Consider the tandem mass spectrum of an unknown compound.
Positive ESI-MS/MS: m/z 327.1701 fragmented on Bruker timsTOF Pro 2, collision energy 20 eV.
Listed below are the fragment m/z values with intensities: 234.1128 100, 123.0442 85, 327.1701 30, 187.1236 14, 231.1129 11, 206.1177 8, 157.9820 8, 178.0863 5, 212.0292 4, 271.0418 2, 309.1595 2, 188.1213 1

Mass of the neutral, [M+H]+ basis: 327.1701 - 1.0073 = 326.1628 Da
40 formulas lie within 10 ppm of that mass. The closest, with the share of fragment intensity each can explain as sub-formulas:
C9H20F2N8O3 +0.6 ppm, 53%
C19H22N2O3 -0.7 ppm, 94%
C10H24FN6O3P -1.0 ppm, 57%
C16H23FN2O4 -4.2 ppm, 89%
Best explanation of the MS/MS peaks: C19H22N2O3 (-0.7 ppm, RDBE 10).
With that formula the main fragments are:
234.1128 C13H16NO3+, loss of C6H7N
231.1129 C13H15N2O2+, loss of C6H8O
206.1177 C12H16NO2+, loss of C7H7NO
187.1236 C12H15N2+, loss of C7H8O3
178.0863 C10H12NO2+, loss of C9H11NO
123.0442 C7H7O2+, loss of C12H16N2O
Bond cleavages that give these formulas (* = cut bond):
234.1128 *C(=O)C1CCCN(C(=O)c2cc(C)oc2C)C1
231.1129 *C(=O)N1CCCC(C(=O)Nc2ccccc2)C1
206.1177 *C1CCCN(C(=O)c2cc(C)oc2C)C1
123.0442 *C(=O)c1cc(C)oc1C
Assigned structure Cc1cc(C(=O)N2CCCC(C(=O)Nc3ccccc3)C2)c(C)o1; molecular formula C19H22N2O3.
